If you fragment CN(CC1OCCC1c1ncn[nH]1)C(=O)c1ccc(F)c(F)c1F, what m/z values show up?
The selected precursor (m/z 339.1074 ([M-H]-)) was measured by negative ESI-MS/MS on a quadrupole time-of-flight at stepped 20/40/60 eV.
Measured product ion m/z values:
Ion m/z    int        assignment
111.0046   0.32       C6HF2-
120.0573   0.10
131.0116   1.00       C6H2F3-
254.0626   0.05
269.0841   0.21       C14H10FN4O-
299.0938   0.21       C15H12FN4O2-
319.1015   0.30       C15H13F2N4O2-
339.1077   0.85       C15H14F3N4O2-
